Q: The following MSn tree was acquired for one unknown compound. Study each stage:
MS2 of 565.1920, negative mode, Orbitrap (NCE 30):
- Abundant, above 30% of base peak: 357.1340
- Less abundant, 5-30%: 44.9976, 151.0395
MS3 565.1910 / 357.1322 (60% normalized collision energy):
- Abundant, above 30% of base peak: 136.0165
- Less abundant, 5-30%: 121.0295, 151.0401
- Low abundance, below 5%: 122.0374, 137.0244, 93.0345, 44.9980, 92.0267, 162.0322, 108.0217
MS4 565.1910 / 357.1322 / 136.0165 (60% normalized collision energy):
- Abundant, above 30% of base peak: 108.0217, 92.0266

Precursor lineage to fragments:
C27H33O13-, minus C7H12O7 gives C20H21O6-, minus C13H17O3 gives C7H4O3-
Question: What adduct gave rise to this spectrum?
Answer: [M+HCOO]-
Question: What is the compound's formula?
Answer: C26H32O11
Question: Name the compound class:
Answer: Lignans, neolignans and related compounds > Lignan glycosides
Question: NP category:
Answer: Shikimates and Phenylpropanoids; Lignans
Question: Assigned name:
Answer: Epipinoresinol-4'-O-|A-D-glucoside
Question: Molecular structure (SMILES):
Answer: COc1cc(C2OCC3C(c4ccc(OC5OC(CO)C(O)C(O)C5O)c(OC)c4)OCC23)ccc1O
Question: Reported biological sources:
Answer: Cistanche tubulosa, Cistanche phelypaea, Balanophora japonica, Valeriana officinalis, among others
